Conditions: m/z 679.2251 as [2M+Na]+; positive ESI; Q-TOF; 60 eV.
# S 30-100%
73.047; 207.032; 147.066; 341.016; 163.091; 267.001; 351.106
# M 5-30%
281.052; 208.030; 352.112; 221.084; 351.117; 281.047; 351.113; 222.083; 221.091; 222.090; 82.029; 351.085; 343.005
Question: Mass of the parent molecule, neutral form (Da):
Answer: 328.1172
Question: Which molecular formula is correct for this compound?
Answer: C16H16N4O4
Question: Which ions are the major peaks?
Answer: 351.106 C16H16N4NaO4+, 82.029 C4H4NO+
Question: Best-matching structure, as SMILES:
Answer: o1nc(C)cc1C(=O)NC(C)c1nc(-c2cccc(OC)c2)no1
